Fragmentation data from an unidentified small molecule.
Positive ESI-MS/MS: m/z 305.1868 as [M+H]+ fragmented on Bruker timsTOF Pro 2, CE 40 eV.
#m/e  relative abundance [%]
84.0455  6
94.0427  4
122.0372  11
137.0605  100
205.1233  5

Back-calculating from [M+H]+, 305.1868 - 1.0073 yields a neutral mass of 304.1795 Da.
16 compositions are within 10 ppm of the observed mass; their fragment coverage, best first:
C17H24N2O3 +2.7 ppm, 100%
C12H25ClN6O +5.5 ppm, 100%
C11H25N6O2P +6.1 ppm, 100%
C10H21FN8O2 +7.8 ppm, 100%
C10H24N8OS +0.5 ppm, 91%
Equal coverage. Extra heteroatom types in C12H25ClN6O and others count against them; C17H24N2O3 stands (+2.7 ppm, RDBE 7).
Fragment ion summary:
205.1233 C13H17O2+, loss of C4H8N2O
137.0605 C8H9O2+, loss of C9H16N2O
122.0372 C7H6O2+, loss of C10H19N2O
94.0427 C6H6O+, loss of C11H19N2O2
84.0455 C4H6NO+, loss of C13H19NO2
Fragments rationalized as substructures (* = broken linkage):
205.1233 *Cc1ccc(OC)c(OC2CCCC2)c1
137.0605 *Cc1ccc(OC)c(O*)c1
122.0372 *Oc1cc(*)ccc1OC
84.0455 *C(=O)N1CCC1
This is N-{[3-(cyclopentyloxy)-4-methoxyphenyl]methyl}azetidine-1-carboxamide (C17H24N2O3): C1CCN1C(=O)NCc1ccc(OC)c(OC2CCCC2)c1
